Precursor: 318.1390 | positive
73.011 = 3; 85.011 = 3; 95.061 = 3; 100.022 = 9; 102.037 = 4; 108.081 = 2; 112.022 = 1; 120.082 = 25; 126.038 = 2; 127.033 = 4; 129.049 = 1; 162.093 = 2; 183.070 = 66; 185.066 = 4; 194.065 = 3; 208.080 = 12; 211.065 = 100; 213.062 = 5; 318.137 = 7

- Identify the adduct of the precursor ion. [M+H]+
- Exact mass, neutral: 317.1310
- Which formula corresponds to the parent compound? C15H19N5OS
- Which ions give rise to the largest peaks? 211.065 C8H11N4OS+; 183.070 C7H11N4S+; 120.082 C8H10N+
- Which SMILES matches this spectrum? c1(N(C)C(=O)C(C)SCc2nnnn2C2CC2)ccccc1
- Which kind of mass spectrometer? Bruker timsTOF Pro 2
- CE: 20 eV
- CCS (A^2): 173.5
